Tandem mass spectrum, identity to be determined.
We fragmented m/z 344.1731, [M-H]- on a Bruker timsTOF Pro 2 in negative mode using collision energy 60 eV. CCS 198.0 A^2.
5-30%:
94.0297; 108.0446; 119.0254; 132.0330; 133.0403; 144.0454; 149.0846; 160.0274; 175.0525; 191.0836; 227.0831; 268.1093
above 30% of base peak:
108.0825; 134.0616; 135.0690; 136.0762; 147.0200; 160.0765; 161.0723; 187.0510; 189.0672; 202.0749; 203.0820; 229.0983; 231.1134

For [M-H]- the neutral molecule weighs 344.1731 + 1.0073 = 345.1804.
At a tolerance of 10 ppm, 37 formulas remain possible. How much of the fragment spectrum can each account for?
C17H23N5O3 +0.8 ppm, 100%
C11H24N9O2P +3.8 ppm, 94%
C15H22F3N5O +7.9 ppm, 94%
C13H27N7S2 +10.0 ppm, 97%
The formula C17H23N5O3 best accounts for the observed fragments, at +0.8 ppm and RDBE 9.
My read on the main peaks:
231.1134 C13H15N2O2-, loss of C4H7N3O
229.0983 C13H13N2O2-, loss of C4H9N3O
203.0820 C11H11N2O2-, loss of C6H11N3O
187.0510 C10H7N2O2-, loss of C7H15N3O
161.0723 C9H9N2O-, loss of C8H13N3O2
160.0765 C10H10NO-, loss of C7H12N4O2
136.0762 C8H10NO-, loss of C9H12N4O2
Substructures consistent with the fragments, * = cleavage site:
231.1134 *C1CN(C(=O)c2cc(O)nc(C(C)C)c2)CC1*
229.0983 *C1CN(C(=O)c2cc(O)nc(C(C)C)c2)CC1*
203.0820 *CN(C*)C(=O)c1cc(O)nc(C(C)C)c1
136.0762 *c1cc(O)nc(C(C)C)c1
Candidate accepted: COC1CN(C(=O)c2cc(O)nc(C(C)C)c2)CC1c1cn(C)nn1, C17H23N5O3.
